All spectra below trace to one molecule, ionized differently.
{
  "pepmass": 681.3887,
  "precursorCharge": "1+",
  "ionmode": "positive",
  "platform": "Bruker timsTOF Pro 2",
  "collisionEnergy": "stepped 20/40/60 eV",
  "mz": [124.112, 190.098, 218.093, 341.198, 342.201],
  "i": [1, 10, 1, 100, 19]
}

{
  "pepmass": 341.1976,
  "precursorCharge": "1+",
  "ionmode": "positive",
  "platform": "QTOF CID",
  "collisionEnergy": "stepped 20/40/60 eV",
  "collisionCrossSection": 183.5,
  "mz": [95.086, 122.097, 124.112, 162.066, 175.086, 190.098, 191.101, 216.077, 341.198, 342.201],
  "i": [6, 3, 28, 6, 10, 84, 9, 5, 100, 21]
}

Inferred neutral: 340.1907 from 681.3887 as [2M+H]+, 340.1903 from 341.1976 as [M+H]+
{"formula": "C19H24N4O2", "fragments": "from the [M+H]+ precursor, 190.098 C10H12N3O+, 175.086 C10H11N2O+, 162.066 C8H8N3O+, 124.112 C8H14N+, 95.086 C7H11+", "name": "rac-8-{5-[(3aR,7aS)-octahydro-1H-indol-3a-yl]-1,2,4-oxadiazol-3-yl}-5-methyl-1,2,3,7-tetrahydroindolizin-7-one", "smiles": "C1CNC2CCCCC12c1nc(-c2c3n(c(C)cc2=O)CCC3)no1"}
